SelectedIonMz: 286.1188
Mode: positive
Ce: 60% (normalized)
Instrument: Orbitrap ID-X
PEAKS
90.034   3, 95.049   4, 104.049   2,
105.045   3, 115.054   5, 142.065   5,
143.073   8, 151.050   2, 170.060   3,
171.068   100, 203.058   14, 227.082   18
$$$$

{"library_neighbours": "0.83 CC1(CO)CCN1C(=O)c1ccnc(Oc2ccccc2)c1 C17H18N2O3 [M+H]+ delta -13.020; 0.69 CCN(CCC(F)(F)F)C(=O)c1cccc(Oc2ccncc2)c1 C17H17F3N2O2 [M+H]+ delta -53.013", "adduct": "[M+H]+", "candidate_formulas": "C15H15N3O3 (+0.6 ppm), C8H15N9OS (-1.8 ppm), C12H16FN3O4 (-3.4 ppm); 12 CHNOPSFCl formulas within 5 ppm", "formula": "C15H15N3O3", "fragments": "227.082 C13H11N2O2+; 171.068 C11H9NO+; 143.073 C10H9N+", "smiles": "CNC(=O)CNC(=O)c1ccnc(Oc2ccccc2)c1"}
